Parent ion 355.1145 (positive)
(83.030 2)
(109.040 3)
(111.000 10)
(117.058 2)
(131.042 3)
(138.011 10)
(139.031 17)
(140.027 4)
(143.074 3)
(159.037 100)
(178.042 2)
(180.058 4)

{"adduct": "[M+H]+", "formula": "C16H17ClF2N4O", "precursor_ion": "C16H18ClF2N4O+", "fragments": "180.058 C10H11ClN+, 139.031 C8H8Cl+, 138.011 C7H5ClN+, 131.042 C5H5F2N2+", "smiles": "c1cc(N2CCC(NC(=O)c3cn(C)nc3C(F)F)C2)ccc1Cl", "name": "N-[1-(4-chlorophenyl)pyrrolidin-3-yl]-3-(difluoromethyl)-1-methyl-1H-pyrazole-4-carboxamide", "instrument": "Bruker timsTOF Pro 2", "collision_energy": "60 eV", "ccs": "182.5"}
